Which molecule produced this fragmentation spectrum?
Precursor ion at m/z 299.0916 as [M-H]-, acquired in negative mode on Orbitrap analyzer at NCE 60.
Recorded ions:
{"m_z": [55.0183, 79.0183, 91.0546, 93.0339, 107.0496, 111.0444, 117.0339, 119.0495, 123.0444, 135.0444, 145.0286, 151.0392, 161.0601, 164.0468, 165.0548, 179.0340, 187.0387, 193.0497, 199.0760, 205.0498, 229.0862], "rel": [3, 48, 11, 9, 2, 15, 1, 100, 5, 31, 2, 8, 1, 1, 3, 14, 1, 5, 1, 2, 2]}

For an [M-H]- ion, the uncharged species has mass 299.0916 + 1.0073 = 300.0989 Da.
5 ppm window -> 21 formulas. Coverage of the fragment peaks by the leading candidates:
C12H17ClN4O3 -0.1 ppm, 94%
C11H17N4O4P +0.4 ppm, 100%
C10H13FN6O4 +2.2 ppm, 99%
C15H18F2O2S -2.3 ppm, 98%
C17H16O5 -3.0 ppm, 100%
Parsimony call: C17H16O5 (-3.0 ppm, RDBE 10) beats C11H17N4O4P, which covers the fragments equally but needs more heteroatom kinds.
Top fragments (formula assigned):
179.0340 C9H7O4-, loss of C8H8O
151.0392 C8H7O3-, loss of C9H8O2
135.0444 C8H7O2-, loss of C9H8O3
119.0495 C8H7O-, loss of C9H8O4
111.0444 C6H7O2-, loss of C11H8O3
93.0339 C6H5O-, loss of C11H10O4
91.0546 C7H7-, loss of C10H8O5
Suggested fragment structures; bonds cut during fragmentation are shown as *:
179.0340 *Oc1c(C)c(O)c(C)c(O)c1C(*)=O
151.0392 *Oc1c(*)c(O)c(C)c(O)c1C
119.0495 *CC(*)c1ccc(O)cc1
93.0339 *c1ccc(O)cc1
Output: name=Farrerol; formula=C17H16O5; smiles=Cc1c(O)c(C)c2c(c1O)C(=O)CC(c1ccc(O)cc1)O2
Molecule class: Flavans
